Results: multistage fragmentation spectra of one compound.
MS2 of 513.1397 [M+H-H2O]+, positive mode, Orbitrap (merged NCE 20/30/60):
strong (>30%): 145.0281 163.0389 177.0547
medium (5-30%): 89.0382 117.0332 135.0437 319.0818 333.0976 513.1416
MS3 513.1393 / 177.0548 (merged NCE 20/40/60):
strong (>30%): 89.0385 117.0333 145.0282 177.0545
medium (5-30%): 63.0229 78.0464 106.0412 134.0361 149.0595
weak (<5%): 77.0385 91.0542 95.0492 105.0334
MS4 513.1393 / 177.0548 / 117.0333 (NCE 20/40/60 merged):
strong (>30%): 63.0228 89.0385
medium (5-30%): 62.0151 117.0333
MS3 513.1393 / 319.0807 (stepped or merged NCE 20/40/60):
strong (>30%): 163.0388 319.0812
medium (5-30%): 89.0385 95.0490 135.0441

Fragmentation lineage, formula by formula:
C26H25O11+, minus C16H16O8 gives C10H9O3+, minus C2H4O2 gives C8H5O+
C26H25O11+, minus C10H10O4 gives C16H15O7+
Assigned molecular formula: C26H26O12
What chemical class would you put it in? Organic oxygen compounds > Organooxygen compounds
Predicted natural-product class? Shikimates and Phenylpropanoids > Phenylpropanoids (C6-C3)
Compound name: 4-Caffeoyl-5-feruloylquinic acid
Top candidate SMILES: COc1cc(C=CC(=O)OC2CC(O)(C(=O)O)CC(O)C2OC(=O)C=Cc2ccc(O)c(O)c2)ccc1O
Natural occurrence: Coffea canephora
